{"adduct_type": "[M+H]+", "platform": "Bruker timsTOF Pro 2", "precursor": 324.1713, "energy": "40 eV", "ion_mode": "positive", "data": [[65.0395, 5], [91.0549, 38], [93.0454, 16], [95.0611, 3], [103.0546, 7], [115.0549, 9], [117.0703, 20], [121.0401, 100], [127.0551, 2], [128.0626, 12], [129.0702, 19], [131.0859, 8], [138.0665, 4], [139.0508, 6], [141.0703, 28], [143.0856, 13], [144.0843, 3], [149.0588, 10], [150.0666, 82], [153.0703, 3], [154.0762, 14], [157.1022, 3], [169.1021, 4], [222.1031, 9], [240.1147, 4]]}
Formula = C19H21N3O2
Smiles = Cc1ccc(C(=O)N2CC(c3ccccc3)C3COCCC32)nn1
